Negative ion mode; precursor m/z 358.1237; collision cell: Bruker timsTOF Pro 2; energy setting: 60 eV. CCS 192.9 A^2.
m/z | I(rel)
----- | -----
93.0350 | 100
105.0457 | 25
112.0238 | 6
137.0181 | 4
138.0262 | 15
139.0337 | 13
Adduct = [M-H]-
Candidate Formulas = C18H18F5NO (+0.3 ppm), C18H21N3O3S (+1.7 ppm), C15H20ClF2N5O (-4.1 ppm), C14H21N3O8 (-5.3 ppm); 80 CHNOPSFCl formulas within 10 ppm
Formula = C18H21N3O3S
Fragments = 139.0337 C6H7N2S-, 138.0262 C6H6N2S-, 137.0181 C6H5N2S-, 112.0238 C5H6NS-, 93.0350 C6H5O-
Smiles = O=C(CN1CC(O)C(Oc2ccccc2)C1)Nc1nc2c(s1)CCC2
